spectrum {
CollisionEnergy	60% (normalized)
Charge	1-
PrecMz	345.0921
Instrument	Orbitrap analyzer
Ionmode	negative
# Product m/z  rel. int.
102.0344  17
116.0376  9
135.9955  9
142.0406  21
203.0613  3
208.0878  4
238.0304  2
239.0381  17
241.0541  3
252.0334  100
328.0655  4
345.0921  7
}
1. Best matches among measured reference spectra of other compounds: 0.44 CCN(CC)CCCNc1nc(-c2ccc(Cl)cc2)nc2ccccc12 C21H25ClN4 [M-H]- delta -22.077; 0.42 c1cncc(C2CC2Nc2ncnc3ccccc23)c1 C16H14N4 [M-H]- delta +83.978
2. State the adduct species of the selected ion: [M-H]-
3. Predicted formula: C20H15ClN4
4. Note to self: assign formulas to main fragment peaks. 328.0655 C20H11ClN3-, 252.0334 C14H7ClN3-, 239.0381 C14H8ClN2-, 142.0406 C8H4N3-
5. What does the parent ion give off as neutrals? H3N (ammonia) to 328.0655
6. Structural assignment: Clc1ccc(-c2nc(NCc3cccnc3)c3ccccc3n2)cc1
